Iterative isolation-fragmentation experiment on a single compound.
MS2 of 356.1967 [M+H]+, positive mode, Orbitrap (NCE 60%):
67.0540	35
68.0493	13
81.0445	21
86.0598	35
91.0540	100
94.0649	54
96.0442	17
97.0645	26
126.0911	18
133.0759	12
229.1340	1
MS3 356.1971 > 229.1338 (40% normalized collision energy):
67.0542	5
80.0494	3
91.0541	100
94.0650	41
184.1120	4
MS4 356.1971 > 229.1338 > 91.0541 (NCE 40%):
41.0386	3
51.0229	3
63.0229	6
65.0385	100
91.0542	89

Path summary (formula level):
C20H26N3O3+ -(C6H9NO2)-> C14H17N2O+ -(C7H10N2O)-> C7H7+
Identify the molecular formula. C20H25N3O3. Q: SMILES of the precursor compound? C1(OC)CC(COc2cccnc2)N(CC(=O)NCc2ccccc2)C1.
